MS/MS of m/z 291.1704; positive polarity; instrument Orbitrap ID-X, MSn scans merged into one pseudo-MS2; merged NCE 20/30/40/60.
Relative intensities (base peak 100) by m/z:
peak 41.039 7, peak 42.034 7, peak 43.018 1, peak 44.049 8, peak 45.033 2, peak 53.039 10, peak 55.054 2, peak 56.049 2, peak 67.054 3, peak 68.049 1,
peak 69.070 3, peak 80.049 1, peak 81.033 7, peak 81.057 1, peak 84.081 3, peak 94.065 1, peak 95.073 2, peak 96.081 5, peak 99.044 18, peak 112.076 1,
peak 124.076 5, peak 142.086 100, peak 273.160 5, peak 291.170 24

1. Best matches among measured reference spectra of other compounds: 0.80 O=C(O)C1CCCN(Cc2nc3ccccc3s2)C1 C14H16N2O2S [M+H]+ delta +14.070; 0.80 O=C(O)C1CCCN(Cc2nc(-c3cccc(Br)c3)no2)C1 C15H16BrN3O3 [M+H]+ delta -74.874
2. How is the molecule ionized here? [M+H]+
3. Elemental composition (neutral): C16H22N2O3
4. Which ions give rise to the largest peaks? 142.086 C7H12NO2+, 99.044 C5H7O2+, 81.033 C5H5O+, 53.039 C4H5+, 44.049 C2H6N+
5. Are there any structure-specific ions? 84.081 = tetrahydropyridinium (piperidine type)
6. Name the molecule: 1-{[(2,4-dimethylphenyl)carbamoyl]methyl}piperidine-4-carboxylic acid
7. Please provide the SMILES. Cc1ccc(NC(=O)CN2CCC(C(=O)O)CC2)c(C)c1
